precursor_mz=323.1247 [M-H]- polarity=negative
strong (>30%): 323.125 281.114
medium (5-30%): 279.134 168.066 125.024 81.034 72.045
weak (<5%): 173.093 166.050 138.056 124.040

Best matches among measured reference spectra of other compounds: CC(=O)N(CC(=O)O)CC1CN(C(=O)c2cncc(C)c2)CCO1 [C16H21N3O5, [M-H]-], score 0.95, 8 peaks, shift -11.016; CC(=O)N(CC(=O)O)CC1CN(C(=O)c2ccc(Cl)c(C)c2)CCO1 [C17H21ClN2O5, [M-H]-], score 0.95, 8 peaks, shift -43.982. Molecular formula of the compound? C15H20N2O6. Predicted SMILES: CC(=O)N(CC(=O)O)CC1CN(C(=O)c2ccoc2C)CCO1. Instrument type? Bruker timsTOF Pro 2. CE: stepped 20/40/60 eV. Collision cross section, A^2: 183.9.
